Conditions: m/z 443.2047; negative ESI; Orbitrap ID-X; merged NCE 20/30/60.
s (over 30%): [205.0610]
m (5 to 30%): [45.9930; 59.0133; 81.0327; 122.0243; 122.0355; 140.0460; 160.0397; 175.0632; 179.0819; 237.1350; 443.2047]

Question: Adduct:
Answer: [M-H]-
Question: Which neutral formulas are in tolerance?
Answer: C21H28N6O5 (-0.3 ppm), C14H30F6N6OS (+3.1 ppm), C29H29FO3 (+4.3 ppm); 74 CHNOPSFCl formulas within 5 ppm
Question: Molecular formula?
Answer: C21H28N6O5
Question: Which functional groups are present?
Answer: amide; nitro; urea; benzene ring; morpholine; pyrazole
Question: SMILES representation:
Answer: c1ccc(C(CC)NC(=O)Nc2cnn(CC(=O)N3CC(C)OC(C)C3)c2)cc1[N+](=O)[O-]
